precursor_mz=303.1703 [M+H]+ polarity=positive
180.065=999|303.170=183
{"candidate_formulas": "C17H22N2O3 (-0.1 ppm), C8H24FN6O3P (-0.4 ppm), C15H24F2N2S (+0.7 ppm), C13H26F3O2P (+2.6 ppm); 12 CHNOPSFCl formulas within 5 ppm", "formula": "C17H22N2O3", "fragments": "180.065 C9H10NO3+", "smiles": "COc1cn(CC(=O)NCC2CC3C=CC2C3)c(C)cc1=O", "instrument": "Orbitrap ID-X", "collision_energy": "NCE 15%"}
